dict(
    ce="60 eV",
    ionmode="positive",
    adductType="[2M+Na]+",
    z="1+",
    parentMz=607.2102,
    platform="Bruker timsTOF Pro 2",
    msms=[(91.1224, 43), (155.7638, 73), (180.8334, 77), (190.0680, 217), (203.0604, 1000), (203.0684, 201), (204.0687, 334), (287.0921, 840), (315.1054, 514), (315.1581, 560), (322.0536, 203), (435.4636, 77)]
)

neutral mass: 292.1106
formula: C12H16N6OS
groups: amide, piperidine, thiazole
smiles: Cc1csc(C2CCCCN2C(=O)Cn2cnnn2)n1
